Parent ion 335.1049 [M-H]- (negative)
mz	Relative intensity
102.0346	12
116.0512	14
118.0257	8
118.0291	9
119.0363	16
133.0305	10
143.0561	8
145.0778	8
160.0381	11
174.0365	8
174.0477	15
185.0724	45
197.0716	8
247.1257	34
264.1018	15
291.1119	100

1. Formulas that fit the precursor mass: C17H21O5P (-1.4 ppm), C10H23Cl2FN4O3 (-2.8 ppm), C19H16N2O4 (+3.5 ppm), C11H21Cl2F3N4 (+7.9 ppm), C16H17F5O2 (-8.0 ppm); 79 CHNOPSFCl formulas within 10 ppm
2. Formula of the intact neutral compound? C19H16N2O4
3. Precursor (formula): C19H15N2O4-
4. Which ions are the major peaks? 264.1018 C17H14NO2-; 247.1257 C17H15N2-; 185.0724 C11H9N2O-; 116.0512 C8H6N-; 102.0346 C7H4N-
5. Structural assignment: O=C(O)C1c2ccccc2CCN1C(=O)Cc1noc2ccccc12
6. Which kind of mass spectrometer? Bruker timsTOF Pro 2
7. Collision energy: 20 eV
8. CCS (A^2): 267.0
